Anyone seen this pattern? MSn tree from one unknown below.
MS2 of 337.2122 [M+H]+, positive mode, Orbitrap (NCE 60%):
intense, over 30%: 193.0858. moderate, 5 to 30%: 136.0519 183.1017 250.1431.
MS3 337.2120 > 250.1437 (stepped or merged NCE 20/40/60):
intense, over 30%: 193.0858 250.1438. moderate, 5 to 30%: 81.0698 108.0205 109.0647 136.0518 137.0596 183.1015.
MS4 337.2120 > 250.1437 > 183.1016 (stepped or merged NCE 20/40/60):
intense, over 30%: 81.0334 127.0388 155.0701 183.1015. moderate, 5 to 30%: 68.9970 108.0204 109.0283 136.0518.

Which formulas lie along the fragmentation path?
C18H29N2O4+ -(C4H9NO)-> C14H20NO3+
{"formula": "C18H28N2O4", "smiles": "CCOc1cc(OCC)cc(C(=O)NCCCN2CCOCC2)c1"}
